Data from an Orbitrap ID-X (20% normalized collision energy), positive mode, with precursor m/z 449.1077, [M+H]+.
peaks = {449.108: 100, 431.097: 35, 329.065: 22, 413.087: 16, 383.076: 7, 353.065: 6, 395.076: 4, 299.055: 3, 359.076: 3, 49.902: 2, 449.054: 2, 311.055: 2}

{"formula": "C21H20O11", "fragments": "431.097 C21H19O10+; 413.087 C21H17O9+; 395.076 C21H15O8+; 383.076 C20H15O8+; 353.065 C19H13O7+; 329.065 C17H13O7+; 299.055 C16H11O6+", "np_class": "Shikimates and Phenylpropanoids > Flavonoids", "smiles": "O=c1cc(-c2ccc(O)c(O)c2)oc2c(C3OC(CO)C(O)C(O)C3O)c(O)cc(O)c12", "name": "Orientin", "reported_from": "Passiflora incarnata, Vitex polygama, Trollius chinensis, Retama sphaerocarpa, among others"}
